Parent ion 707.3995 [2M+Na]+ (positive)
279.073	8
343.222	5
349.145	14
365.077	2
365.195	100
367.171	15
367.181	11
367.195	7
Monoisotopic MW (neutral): 342.2056
What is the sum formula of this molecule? C19H26N4O2
Write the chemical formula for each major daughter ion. 365.195 C19H26N4NaO2+
Instrument: Bruker timsTOF Pro 2
CE: 20/40/60 eV combined
CCS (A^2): 264.7
